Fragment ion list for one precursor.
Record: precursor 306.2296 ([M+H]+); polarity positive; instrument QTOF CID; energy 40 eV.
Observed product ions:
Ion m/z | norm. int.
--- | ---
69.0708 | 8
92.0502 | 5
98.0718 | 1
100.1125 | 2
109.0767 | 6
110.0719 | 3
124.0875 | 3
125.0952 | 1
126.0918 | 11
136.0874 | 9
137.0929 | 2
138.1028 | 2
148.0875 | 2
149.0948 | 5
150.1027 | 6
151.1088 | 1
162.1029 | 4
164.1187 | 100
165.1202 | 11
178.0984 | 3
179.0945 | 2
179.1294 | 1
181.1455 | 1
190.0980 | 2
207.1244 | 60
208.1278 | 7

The [M+H]+ assignment implies a neutral mass of 306.2296 - 1.0073 = 305.2223 Da.
Candidate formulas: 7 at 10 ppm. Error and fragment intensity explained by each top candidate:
C16H27N5O +2.5 ppm, 92%
C16H35NS2 +4.0 ppm, 28%
C15H31NO5 +6.9 ppm, 28%
C13H31N5OS -8.5 ppm, 13%
Under C16H27N5O, m/z 164.1187 reads as C9H14N3+; under C16H35NS2 it has no valid formula.
C16H27N5O explains the most fragment signal, so it is taken as the formula (+2.5 ppm, 6 rings plus double bonds).
Identify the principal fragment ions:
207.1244 C10H15N4O+, loss of C6H13N
164.1187 C9H14N3+, loss of C7H14N2O
150.1027 C8H12N3+, loss of C8H16N2O
136.0874 C7H10N3+, loss of C9H18N2O
126.0918 C7H12NO+, loss of C9H16N4
109.0767 C6H9N2+, loss of C10H19N3O
69.0708 C5H9+, loss of C11H19N5O
Bond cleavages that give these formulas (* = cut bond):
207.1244 *C(=O)N1CCC(c2n[nH]c(CC)n2)CC1
164.1187 *CCC(CC*)c1n[nH]c(CC)n1
126.0918 *C(=O)N(C)C1CCCC1
69.0708 *C1CCCC1
Formula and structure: C16H27N5O; CCc1nc(C2CCN(C(=O)N(C)C3CCCC3)CC2)n[nH]1
